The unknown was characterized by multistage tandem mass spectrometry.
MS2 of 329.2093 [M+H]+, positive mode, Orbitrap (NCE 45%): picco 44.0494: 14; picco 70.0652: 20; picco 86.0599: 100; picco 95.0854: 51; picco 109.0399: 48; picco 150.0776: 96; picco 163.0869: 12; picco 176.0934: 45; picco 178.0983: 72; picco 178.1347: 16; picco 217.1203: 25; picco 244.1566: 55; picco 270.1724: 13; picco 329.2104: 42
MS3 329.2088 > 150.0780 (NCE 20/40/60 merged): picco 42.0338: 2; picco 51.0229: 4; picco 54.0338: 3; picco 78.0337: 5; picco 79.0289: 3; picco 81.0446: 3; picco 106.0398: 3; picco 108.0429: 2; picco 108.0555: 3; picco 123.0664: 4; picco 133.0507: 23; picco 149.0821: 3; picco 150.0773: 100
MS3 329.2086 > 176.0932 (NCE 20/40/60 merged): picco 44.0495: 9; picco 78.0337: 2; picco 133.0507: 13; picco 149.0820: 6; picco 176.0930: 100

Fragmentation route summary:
C17H25N6O+ -(C11H17NO)-> C6H8N5+
C17H25N6O+ -(C9H15NO)-> C8H10N5+
FORMULA	C17H24N6O
SMILES	CC(=O)N1CCN(c2ncnc3c2cnn3C)CC12CCCCC2
